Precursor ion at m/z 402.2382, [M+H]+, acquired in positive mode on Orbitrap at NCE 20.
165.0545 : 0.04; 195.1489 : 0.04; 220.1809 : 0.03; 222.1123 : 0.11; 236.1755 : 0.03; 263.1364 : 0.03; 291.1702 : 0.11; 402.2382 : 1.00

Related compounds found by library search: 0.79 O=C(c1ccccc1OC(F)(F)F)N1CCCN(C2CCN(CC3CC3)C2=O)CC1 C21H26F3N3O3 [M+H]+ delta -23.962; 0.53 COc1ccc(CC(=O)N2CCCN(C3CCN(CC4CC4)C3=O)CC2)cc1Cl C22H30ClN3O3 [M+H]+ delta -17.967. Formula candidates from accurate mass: C17H32ClN7O2 (+0.8 ppm), C22H31N3O4 (-1.3 ppm), C15H28FN9O3 (+2.5 ppm), C21H34F2NO2P (+3.5 ppm); 29 CHNOPSFCl formulas within 5 ppm. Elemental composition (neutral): C22H31N3O4. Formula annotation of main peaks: 291.1702 C16H23N2O3+; 222.1123 C12H16NO3+; 220.1809 C13H22N3+; 195.1489 C11H19N2O+; 165.0545 C9H9O3+. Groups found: amide, lactam, methoxy, tertiary amine, benzene ring. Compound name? 1-(CYCLOPROPYLMETHYL)-3-[4-(3,5-DIMETHOXYBENZOYL)-1,4-DIAZEPAN-1-YL]PYRROLIDIN-2-ONE. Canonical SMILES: C1CC1CN1CCC(N2CCCN(C(=O)c3cc(OC)cc(OC)c3)CC2)C1=O.
